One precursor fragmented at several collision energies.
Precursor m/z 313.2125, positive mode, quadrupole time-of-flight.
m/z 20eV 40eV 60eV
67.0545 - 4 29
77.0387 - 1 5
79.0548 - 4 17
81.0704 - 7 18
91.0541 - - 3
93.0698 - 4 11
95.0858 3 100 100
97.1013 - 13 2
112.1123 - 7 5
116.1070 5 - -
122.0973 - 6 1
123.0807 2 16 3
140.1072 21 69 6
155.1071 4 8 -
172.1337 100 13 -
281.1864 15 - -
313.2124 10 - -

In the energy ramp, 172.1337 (C9H18NO2+) starts as the base peak and 95.0858 (C7H11+) ends as it.
adduct	[M+H]+
formula	C16H28N2O4
smiles	COC(=O)C1CCCCCC1NC(=O)NC1CCC(O)CC1
